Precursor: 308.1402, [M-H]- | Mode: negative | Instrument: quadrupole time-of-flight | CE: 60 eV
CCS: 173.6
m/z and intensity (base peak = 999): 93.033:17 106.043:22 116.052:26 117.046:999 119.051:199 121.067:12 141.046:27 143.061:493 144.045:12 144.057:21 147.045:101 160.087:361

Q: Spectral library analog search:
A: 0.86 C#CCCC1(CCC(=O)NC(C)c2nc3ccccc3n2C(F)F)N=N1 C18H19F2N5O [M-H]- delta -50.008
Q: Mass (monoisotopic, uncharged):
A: 309.1477
Q: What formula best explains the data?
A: C18H19N3O2
Q: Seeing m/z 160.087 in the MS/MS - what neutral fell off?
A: C9H8O2
Q: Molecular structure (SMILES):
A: CC(NC(=O)CCc1ccccc1O)c1nc2ccccc2[nH]1
